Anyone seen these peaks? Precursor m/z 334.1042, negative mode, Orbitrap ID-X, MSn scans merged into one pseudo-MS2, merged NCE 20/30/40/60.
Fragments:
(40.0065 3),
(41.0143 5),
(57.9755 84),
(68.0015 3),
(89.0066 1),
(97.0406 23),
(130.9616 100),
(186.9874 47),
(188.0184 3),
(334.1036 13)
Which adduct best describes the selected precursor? [M-H]-
Mass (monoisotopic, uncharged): 335.1126
Fragment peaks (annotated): 186.9874 C5H5N3OS2-; 130.9616 C2HN3S2-
Single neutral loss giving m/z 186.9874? C11H15
Based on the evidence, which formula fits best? C16H21N3OS2
Rings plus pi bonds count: 8
Suggested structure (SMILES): CCC(=O)Nc1nnc(SCc2ccc(C(C)(C)C)cc2)s1
